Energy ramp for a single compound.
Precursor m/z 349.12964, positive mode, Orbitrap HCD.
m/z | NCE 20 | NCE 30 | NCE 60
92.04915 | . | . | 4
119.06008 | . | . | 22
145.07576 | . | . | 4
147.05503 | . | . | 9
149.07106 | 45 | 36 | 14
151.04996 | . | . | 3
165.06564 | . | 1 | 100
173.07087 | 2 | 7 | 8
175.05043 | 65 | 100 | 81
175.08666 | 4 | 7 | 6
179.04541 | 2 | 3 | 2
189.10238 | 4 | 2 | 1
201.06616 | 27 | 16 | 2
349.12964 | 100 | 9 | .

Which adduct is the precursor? [M+H]+. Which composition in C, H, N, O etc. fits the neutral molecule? C19H16N4O3. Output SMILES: Cc1ccc(NC(=O)c2ccc3[nH]c(=O)n(C)c3c2)cc1-c1ncco1.
